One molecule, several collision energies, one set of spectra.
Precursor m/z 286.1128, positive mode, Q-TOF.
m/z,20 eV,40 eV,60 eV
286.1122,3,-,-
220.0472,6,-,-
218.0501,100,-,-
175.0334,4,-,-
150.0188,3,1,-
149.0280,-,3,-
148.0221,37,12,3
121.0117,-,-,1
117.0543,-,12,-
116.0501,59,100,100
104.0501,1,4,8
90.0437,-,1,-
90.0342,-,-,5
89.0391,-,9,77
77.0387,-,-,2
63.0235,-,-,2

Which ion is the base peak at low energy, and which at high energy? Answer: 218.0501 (C9H8N5S+) and 116.0501 (C8H6N+), respectively.
Q: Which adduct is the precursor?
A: [M+H]+
Q: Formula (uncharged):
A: C14H15N5S
Q: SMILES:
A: N#Cc1ccc(CSc2nnnn2C2CCCC2)cc1
Q: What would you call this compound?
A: 4-{[(1-cyclopentyl-1H-1,2,3,4-tetrazol-5-yl)sulfanyl]methyl}benzonitrile
